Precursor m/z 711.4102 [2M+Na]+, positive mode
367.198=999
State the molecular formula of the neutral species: C20H28N2O3. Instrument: Bruker timsTOF Pro 2. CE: 20 eV. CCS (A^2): 276.6.
